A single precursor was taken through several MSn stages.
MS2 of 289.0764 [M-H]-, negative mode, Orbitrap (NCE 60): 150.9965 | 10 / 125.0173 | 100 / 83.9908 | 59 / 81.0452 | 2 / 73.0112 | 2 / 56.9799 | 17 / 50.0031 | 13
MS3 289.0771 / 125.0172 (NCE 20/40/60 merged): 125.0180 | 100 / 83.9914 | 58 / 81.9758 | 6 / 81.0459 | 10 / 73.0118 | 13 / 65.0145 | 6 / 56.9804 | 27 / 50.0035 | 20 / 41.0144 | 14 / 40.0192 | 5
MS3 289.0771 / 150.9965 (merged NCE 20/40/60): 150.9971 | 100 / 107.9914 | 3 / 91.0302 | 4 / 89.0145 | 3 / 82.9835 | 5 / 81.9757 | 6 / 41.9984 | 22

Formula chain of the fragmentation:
C13H13N4O2S-, minus C8H8N2O2 gives C5H5N2S-
C13H13N4O2S-, minus C7H10N2O gives C6H3N2OS-
1. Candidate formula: C13H14N4O2S
2. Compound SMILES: O=C(NCc1cccnc1)Nc1nc2c(s1)COCC2
